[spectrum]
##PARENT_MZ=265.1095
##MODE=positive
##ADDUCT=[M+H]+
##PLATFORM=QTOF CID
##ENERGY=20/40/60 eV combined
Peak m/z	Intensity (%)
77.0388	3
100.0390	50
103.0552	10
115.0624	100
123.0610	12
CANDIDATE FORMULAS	C12H13FN4O2 (-0.1 ppm), C15H12N4O (+4.2 ppm), C11H17FO6 (+4.9 ppm), C13H22Cl2O (-9.6 ppm); 22 CHNOPSFCl formulas within 10 ppm
FORMULA	C12H13FN4O2
FRAGMENTS	123.0610 C8H8F+; 115.0624 C3H7N4O+
SMILES	c1(NC(=O)C(C)c2cccc(F)c2)n[nH]c(OC)n1
